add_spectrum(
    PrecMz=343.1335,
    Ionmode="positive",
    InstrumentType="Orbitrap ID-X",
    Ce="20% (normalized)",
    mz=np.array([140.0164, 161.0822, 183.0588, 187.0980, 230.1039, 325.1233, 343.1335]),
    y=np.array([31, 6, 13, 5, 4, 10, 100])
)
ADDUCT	[M+H]+
CANDIDATE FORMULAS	C16H18N6OS (-0.2 ppm), C10H17F3N6O4 (-0.3 ppm), C11H22N2O10 (-3.6 ppm); 39 CHNOPSFCl formulas within 5 ppm
FORMULA	C16H18N6OS
PRECURSOR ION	C16H19N6OS+
FRAGMENTS	325.1233 C16H17N6S+; 230.1039 C11H12N5O+; 187.0980 C10H11N4+; 183.0588 C8H11N2OS+; 161.0822 C8H9N4+; 140.0164 C6H6NOS+
RDBE	11
SMILES	Cc1nc(C)c(C(=O)NCCNc2cc(-n3cccc3)ncn2)s1
